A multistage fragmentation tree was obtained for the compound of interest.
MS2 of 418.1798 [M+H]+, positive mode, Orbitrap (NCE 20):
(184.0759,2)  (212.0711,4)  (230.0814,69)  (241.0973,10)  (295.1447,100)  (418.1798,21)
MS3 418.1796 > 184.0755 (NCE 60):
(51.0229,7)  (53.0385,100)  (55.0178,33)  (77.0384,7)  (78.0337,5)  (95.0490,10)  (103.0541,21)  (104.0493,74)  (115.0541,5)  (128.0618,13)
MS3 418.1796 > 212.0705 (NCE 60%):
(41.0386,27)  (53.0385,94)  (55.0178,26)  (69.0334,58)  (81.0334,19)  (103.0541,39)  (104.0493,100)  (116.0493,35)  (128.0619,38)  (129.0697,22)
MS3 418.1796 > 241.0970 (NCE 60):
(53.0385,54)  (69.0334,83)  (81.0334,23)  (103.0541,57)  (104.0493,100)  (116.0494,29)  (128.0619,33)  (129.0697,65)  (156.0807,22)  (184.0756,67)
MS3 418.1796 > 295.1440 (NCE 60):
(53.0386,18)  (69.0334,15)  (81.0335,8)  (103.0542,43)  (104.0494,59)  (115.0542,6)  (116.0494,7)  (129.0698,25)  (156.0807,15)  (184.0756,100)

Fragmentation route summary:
C21H28N3O4S+ -(C9H18N2O3S)-> C12H10NO+
C21H28N3O4S+ -(C8H18N2O2S)-> C13H10NO2+
C21H28N3O4S+ -(C7H15NO2S)-> C14H13N2O2+
C21H28N3O4S+ -(C3H9NO2S)-> C18H19N2O2+
FORMULA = C21H27N3O4S
SMILES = c1(-c2ccccc2)nc(C(=O)N2CCC(N(C)S(=O)(=O)CC)CC2)c(C2CC2)o1
